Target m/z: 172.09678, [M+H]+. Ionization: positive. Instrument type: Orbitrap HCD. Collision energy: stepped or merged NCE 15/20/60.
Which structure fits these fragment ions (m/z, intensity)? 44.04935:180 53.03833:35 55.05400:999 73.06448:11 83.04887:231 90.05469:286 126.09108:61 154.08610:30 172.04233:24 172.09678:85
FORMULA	C8H13NO3
SMILES	CC(NC(=O)C1CCC1)C(=O)O
